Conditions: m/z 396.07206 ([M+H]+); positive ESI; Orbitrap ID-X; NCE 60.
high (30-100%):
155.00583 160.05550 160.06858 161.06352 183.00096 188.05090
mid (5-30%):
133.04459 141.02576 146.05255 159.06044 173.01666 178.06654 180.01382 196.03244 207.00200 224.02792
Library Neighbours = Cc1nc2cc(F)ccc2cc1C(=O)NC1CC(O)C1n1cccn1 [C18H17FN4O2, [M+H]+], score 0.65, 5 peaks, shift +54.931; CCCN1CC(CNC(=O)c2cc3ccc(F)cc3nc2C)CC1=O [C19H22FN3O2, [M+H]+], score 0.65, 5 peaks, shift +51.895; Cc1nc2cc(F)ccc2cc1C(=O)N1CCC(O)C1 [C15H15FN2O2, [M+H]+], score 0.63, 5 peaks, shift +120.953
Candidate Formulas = C18H13ClF3N3O2 (-0.1 ppm), C20H12F2N3O2P (+3.2 ppm), C16H18ClF3NO3P (-4.3 ppm); 94 CHNOPSFCl formulas within 5 ppm
Formula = C18H13ClF3N3O2
Smiles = c1(F)cnc(C2=NC(c3ccc(F)cc3Cl)C(C(=O)OC)=C(C)N2)c(F)c1
Name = Bay 41-4109 racemate
